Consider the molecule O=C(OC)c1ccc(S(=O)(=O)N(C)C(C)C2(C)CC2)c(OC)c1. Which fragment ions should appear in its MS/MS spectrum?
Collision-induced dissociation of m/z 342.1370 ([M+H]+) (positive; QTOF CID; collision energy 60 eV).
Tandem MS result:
high: [75.0235	77.0394	91.0543	103.0183	119.0135	120.0207]
mid: [74.0156	79.0544	83.0860	92.0252	95.0498	98.0972	105.0345	108.0217	109.0657	121.0298	135.0454]
low: [73.0075	93.0347	125.0597]
CCS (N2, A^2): 269.3
